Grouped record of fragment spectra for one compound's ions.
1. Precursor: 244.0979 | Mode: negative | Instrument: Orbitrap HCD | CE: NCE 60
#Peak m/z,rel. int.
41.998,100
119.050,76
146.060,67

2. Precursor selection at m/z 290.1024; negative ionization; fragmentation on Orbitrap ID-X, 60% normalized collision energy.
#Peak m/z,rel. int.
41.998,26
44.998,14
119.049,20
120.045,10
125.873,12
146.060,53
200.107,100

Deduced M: 245.1052 from 244.0979 as [M-H]-; 245.1042 from 290.1024 as [M+HCOO]-.
Question: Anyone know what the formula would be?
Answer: C14H15NO3
Question: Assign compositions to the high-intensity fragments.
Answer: from the [M+HCOO]- precursor, 200.107 C13H14NO-; 146.060 C9H8NO-; 120.045 C7H6NO-; 44.998 CHO2-; 41.998 CNO-
Question: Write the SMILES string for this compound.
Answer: O=C(O)c1cccc(C(=O)NC2CC=CCC2)c1
Question: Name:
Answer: 3-[(cyclohex-3-en-1-yl)carbamoyl]benzoic acid
